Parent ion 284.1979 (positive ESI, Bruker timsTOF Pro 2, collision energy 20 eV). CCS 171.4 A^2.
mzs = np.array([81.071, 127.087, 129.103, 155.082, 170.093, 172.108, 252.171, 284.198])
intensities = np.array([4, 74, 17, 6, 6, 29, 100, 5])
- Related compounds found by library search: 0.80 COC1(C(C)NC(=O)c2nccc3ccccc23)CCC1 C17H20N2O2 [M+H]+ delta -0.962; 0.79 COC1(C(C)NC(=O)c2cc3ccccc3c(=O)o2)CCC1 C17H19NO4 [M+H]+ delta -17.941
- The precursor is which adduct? [M+H]+
- Possible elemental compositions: C11H26FN3O4 (-0.4 ppm), C14H25N3O3 (+3.6 ppm), C12H27F2N3S (+4.4 ppm), C8H26N7O2P (+7.3 ppm), C9H23F2N7O (-9.2 ppm); 9 CHNOPSFCl formulas within 10 ppm
- Which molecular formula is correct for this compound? C14H25N3O3
- Chemical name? 4-ethyl-N-[1-(1-methoxycyclobutyl)ethyl]-3-oxopiperazine-1-carboxamide
- Putative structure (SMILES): CCN1CCN(C(=O)NC(C)C2(OC)CCC2)CC1=O
